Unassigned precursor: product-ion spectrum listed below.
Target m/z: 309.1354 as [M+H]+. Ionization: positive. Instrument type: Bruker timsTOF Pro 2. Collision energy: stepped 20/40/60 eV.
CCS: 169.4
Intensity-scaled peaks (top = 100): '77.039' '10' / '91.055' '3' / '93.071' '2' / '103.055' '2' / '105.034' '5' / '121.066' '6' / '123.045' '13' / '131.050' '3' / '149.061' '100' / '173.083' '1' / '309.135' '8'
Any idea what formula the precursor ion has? C17H17N4O2+. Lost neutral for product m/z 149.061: C8H8N4. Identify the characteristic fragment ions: 91.055 = benzyl/tropylium, 77.039 = phenyl. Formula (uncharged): C17H16N4O2. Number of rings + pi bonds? 12. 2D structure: c12nccnc1ccc(N(C)Cc1ccc3c(c1)OCCO3)n2.
